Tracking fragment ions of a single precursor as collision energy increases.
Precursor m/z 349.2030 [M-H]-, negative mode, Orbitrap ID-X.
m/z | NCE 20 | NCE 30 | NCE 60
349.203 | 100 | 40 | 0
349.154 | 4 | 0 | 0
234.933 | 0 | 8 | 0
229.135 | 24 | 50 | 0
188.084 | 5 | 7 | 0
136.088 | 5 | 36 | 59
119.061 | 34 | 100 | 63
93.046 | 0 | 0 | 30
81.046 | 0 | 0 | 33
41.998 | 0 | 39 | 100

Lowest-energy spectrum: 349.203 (C21H25N4O-) on top. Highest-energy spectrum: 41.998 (CNO-) on top.
FRAGMENTS	229.135 C14H17N2O-, 136.088 C7H10N3-, 119.061 C7H7N2-, 93.046 C5H5N2-, 81.046 C4H5N2-, 41.998 CNO-
FORMULA	C21H26N4O
SMILES	c12nc[nH]c1CC(NC(=O)NC1C3CCC1Cc1ccccc1C3)CC2
